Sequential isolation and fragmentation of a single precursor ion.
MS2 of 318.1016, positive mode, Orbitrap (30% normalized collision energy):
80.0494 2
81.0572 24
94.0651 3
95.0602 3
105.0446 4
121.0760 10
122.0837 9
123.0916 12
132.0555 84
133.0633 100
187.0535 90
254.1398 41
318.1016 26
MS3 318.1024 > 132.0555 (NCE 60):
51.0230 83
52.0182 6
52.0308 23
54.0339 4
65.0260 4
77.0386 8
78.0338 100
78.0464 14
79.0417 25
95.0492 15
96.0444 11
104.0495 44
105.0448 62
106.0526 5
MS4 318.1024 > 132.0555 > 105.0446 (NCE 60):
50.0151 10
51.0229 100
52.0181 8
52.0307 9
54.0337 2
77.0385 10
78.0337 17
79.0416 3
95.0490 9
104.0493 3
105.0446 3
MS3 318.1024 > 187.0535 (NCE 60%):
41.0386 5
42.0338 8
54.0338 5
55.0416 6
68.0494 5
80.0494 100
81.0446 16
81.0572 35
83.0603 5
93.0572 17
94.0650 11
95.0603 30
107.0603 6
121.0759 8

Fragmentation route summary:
C14H16N5O2S+ -(C7H10N2O2S)-> C7H6N3+ -(CHN)-> C6H5N2+
C14H16N5O2S+ -(C7H5N3)-> C7H11N2O2S+
adduct: [M+H]+
formula: C14H15N5O2S
smiles: Cn1nc(C2CC2)cc1S(=O)(=O)Nc1cccc2[nH]ncc12
